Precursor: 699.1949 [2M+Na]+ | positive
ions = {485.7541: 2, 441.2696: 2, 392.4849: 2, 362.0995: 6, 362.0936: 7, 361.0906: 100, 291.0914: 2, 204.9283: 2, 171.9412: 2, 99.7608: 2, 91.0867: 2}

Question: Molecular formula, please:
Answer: C17H14N4O4
Question: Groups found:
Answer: amide; benzene ring; pyridine; pyrazole
Question: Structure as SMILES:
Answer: Cc1[nH]nc(NC(=O)c2cccnc2O)c1-c1ccc2c(c1)OCO2
Question: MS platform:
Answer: Bruker timsTOF Pro 2
Question: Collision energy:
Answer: 40 eV
Question: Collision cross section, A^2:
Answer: 275.2
